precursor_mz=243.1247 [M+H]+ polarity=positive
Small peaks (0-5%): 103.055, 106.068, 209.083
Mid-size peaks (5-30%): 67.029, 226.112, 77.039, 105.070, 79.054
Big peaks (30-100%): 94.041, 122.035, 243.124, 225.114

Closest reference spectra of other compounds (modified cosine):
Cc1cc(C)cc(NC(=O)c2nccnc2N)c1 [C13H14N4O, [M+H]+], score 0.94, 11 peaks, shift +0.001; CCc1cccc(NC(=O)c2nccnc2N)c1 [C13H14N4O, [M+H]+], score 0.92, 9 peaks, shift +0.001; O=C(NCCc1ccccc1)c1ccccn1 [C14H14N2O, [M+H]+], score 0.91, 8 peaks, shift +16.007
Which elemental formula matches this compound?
C13H14N4O
What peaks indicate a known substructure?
77.039 = phenyl
Groups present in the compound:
amide; benzene ring
Any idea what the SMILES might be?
Cc1ccc(NC(=O)c2nccnc2N)cc1C
MS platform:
Bruker timsTOF Pro 2
Collision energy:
20/40/60 eV combined
Collision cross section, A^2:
163.8
